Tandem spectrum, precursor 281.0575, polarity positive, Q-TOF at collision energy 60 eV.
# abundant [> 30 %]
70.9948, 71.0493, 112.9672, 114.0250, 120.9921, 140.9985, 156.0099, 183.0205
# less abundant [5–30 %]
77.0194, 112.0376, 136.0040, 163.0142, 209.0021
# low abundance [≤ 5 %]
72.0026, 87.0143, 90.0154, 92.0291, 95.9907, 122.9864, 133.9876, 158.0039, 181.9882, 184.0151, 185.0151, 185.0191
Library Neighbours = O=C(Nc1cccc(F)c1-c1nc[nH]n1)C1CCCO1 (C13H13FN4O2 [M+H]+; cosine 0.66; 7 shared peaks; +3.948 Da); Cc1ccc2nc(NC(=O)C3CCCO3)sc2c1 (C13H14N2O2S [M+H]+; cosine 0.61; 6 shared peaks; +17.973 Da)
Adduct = [M+H]+
Neutral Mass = 280.0493
Formula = C10H11F3N2O2S
Smiles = Cc1nc(NC(=O)C2CCCO2)sc1C(F)(F)F
